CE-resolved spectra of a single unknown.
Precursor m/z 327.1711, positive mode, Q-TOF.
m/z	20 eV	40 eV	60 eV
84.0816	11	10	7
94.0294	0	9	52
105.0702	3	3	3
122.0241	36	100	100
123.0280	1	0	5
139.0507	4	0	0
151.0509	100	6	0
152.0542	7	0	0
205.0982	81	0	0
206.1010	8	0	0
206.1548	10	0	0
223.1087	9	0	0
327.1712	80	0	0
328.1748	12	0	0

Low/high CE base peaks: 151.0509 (C7H7N2O2+) / 122.0241 (C6H4NO2+).
ADDUCT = [M+H]+
FRAGMENTS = 206.1548 C13H20NO+; 205.0982 C11H13N2O2+; 151.0509 C7H7N2O2+; 122.0241 C6H4NO2+; 94.0294 C5H4NO+; 84.0816 C5H10N+
FORMULA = C19H22N2O3
SMILES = O=C(c1cccnc1O)N1CCC(OCCc2ccccc2)CC1
NAME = 3-[4-(2-phenylethoxy)piperidine-1-carbonyl]pyridin-2-ol
